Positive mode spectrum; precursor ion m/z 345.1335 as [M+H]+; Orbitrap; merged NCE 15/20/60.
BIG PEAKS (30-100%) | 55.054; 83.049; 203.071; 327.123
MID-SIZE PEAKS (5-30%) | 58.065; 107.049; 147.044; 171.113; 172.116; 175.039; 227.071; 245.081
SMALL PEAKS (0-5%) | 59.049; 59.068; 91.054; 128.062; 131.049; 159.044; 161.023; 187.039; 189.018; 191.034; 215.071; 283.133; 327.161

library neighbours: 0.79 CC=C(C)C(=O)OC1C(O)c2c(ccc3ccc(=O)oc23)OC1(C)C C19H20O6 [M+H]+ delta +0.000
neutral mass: 344.1260
formula: C19H20O6
smiles: CC=C(C)C(=O)OC1c2c(ccc3ccc(=O)oc23)OC(C)(C)C1O
name: Qianhucoumarin A
